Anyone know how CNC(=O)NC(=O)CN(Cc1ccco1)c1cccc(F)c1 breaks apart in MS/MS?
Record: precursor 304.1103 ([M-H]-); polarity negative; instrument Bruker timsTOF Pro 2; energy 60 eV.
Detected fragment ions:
- (78.034,171)
- (90.036,354)
- (93.034,106)
- (94.030,263)
- (95.032,152)
- (96.045,355)
- (110.041,999)
CCS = 174.4
